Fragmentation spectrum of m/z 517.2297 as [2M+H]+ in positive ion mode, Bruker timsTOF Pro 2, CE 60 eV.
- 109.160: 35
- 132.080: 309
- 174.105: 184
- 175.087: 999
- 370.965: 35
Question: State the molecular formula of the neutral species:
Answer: C13H14N4O2
Question: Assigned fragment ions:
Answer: 175.087 C10H11N2O+; 132.080 C9H10N+
Question: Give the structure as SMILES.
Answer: O=C1NCCc2c(NCc3noc(C)n3)cccc21
